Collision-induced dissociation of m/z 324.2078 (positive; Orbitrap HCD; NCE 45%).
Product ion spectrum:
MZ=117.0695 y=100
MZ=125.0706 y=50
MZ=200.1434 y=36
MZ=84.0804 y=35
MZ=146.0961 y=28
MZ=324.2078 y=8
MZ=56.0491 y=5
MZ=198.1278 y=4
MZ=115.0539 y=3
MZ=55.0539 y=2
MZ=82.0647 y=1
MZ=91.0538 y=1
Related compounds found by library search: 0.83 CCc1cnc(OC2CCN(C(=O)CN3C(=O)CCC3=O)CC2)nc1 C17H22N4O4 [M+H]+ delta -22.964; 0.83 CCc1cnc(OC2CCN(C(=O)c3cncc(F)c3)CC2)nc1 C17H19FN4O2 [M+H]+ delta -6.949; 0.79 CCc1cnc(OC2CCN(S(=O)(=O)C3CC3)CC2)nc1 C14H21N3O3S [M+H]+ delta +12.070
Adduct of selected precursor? [M+H]+
Molecular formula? C20H25N3O
Which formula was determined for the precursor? C20H26N3O+
Fragment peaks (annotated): 200.1434 C14H18N+, 198.1278 C14H16N+, 146.0961 C10H12N+, 125.0706 C6H9N2O+, 117.0695 C9H9+, 115.0539 C9H7+, 84.0804 C5H10N+, 56.0491 C3H6N+
Single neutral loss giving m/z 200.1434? C6H8N2O
Substructure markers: 84.0804 = tetrahydropyridinium (piperidine type)
Output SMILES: CCc1cnc(OC2CCN(C3Cc4ccccc4C3)CC2)nc1
